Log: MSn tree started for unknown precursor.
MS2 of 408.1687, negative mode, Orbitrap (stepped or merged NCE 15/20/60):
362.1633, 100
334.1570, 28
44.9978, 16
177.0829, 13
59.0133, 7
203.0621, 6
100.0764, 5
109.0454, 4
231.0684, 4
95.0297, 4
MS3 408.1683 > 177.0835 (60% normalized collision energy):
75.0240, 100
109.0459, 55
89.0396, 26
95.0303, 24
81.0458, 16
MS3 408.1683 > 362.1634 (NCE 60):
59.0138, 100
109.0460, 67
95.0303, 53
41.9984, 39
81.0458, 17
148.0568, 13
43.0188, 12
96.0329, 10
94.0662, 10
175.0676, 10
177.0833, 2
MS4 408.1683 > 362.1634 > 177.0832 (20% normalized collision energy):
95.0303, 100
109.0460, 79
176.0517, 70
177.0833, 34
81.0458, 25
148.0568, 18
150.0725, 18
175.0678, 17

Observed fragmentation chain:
C18H23FN5O5- -(CH2O2)-> C17H21FN5O3-
{"adduct": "[M+HCOO]-", "formula": "C17H22FN5O3", "smiles": "Cc1c(NC(=O)N2CC(C)OC(CO)C2)nnn1Cc1cccc(F)c1"}
